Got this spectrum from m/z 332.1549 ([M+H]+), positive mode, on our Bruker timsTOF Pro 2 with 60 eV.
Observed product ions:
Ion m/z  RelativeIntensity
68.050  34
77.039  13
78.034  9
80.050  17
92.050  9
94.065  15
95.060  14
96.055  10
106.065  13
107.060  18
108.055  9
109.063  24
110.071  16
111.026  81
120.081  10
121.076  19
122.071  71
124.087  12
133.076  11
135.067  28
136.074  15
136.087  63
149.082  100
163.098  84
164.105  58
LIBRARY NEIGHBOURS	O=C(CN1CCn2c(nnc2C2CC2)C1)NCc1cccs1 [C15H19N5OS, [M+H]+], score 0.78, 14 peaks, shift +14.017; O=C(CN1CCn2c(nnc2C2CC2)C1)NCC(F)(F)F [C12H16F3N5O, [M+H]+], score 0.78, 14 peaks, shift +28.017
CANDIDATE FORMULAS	C13H22FN5O2S (-0.6 ppm), C14H28Cl2FNO2 (-1.5 ppm), C16H21N5OS (+2.8 ppm), C10H23F2N5O3S (-4.1 ppm), C8H17F4N9O (-4.8 ppm); 42 CHNOPSFCl formulas within 10 ppm
FORMULA	C16H21N5OS
RDBE	9
SMILES	O=C(CN1CCn2c(nnc2C2CC2)C1)NCCc1ccsc1
